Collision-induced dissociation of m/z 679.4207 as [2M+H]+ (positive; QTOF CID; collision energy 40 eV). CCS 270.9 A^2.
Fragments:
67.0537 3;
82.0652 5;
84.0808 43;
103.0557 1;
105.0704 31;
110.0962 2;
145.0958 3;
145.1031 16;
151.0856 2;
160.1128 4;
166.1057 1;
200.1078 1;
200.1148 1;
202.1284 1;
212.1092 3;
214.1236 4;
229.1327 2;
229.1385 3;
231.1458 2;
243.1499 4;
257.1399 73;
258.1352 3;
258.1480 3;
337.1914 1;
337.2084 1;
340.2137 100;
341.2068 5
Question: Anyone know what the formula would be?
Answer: C19H25N5O
Question: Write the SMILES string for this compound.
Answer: Cc1cccc(CN(C(=O)c2cn(C3CCNCC3)nn2)C2CC2)c1
Question: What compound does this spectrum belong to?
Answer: N-cyclopropyl-N-[(3-methylphenyl)methyl]-1-(piperidin-4-yl)-1H-1,2,3-triazole-4-carboxamide
